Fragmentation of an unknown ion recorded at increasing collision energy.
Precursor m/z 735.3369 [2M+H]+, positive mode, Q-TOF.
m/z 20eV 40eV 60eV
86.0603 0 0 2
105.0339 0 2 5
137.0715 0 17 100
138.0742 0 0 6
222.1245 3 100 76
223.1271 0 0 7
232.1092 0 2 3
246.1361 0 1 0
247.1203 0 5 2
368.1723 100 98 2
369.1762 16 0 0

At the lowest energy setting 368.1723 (C19H22N5O3+) is the base peak; at the highest, 137.0715 (C7H9N2O+) is.
1. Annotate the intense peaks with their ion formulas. 368.1723 C19H22N5O3+, 222.1245 C11H16N3O2+, 137.0715 C7H9N2O+
2. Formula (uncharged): C19H21N5O3
3. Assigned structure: CC(C)c1cc(C(=O)N2CCOCC2c2noc(-c3ccccc3)n2)n[nH]1
4. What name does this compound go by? 3-(5-phenyl-1,2,4-oxadiazol-3-yl)-4-[5-(propan-2-yl)-1H-pyrazole-3-carbonyl]morpholine
